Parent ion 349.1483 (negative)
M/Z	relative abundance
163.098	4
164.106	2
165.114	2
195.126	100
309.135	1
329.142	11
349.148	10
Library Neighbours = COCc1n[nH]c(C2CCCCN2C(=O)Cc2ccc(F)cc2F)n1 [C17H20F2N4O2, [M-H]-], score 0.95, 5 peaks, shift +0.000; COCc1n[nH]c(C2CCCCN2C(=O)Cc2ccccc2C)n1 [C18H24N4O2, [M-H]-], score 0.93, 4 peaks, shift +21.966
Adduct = [M-H]-
Formula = C17H20F2N4O2
Precursor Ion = C17H19F2N4O2-
Fragments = 329.142 C17H18FN4O2-; 163.098 C8H11N4-
Smiles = COCc1n[nH]c(C2CCCCN2C(=O)Cc2c(F)cccc2F)n1
Instrument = Bruker timsTOF Pro 2
Collision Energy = stepped 20/40/60 eV
Ccs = 184.7
